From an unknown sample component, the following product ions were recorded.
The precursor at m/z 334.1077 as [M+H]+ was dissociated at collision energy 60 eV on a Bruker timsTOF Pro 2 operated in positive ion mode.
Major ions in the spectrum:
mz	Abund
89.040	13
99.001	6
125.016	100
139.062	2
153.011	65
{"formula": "C15H16ClN5O2", "smiles": "Cc1ccc(C(=O)N(C)Cc2nnc3n2CCNC3=O)cc1Cl"}
